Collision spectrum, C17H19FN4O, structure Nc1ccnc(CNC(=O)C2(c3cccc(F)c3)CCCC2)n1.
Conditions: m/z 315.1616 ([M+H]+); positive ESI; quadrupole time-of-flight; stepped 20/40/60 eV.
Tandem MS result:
- big peaks (>30%): 315.162; 163.092; 109.046
- mid-size peaks (5-30%): 297.152; 135.066; 125.083
- small peaks (<5%): 96.056; 83.029
CCS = 177.2
